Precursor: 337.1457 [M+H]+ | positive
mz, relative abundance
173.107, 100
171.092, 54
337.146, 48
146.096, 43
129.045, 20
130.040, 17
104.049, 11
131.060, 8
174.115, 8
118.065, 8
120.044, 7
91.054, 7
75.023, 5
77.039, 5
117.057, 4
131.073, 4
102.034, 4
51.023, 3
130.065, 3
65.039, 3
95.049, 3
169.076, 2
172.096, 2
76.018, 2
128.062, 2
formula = C19H17FN4O
fragments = 173.107 C11H13N2+; 171.092 C11H11N2+; 146.096 C10H12N+; 130.040 C7H4N3+; 129.045 C8H5N2+
instrument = Orbitrap ID-X, MSn scans merged into one pseudo-MS2
collision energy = NCE 20/40/45/60 merged
